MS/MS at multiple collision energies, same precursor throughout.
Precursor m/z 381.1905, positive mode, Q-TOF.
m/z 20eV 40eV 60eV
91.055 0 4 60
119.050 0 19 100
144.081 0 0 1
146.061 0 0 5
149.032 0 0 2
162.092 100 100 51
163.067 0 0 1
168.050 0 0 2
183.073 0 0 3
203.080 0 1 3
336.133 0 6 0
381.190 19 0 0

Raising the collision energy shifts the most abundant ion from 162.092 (C10H12NO+) to 119.050 (C8H7O+).
1. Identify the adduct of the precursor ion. [M+H]+
2. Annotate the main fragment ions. 162.092 C10H12NO+; 119.050 C8H7O+; 91.055 C7H7+
3. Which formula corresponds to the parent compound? C19H23F3N4O
4. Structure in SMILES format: CN(C)Cc1ccccc1C(=O)N1CCCC(c2ncc(C(F)(F)F)[nH]2)C1
5. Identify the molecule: dimethyl[(2-{3-[5-(trifluoromethyl)-1H-imidazol-2-yl]piperidine-1-carbonyl}phenyl)methyl]amine
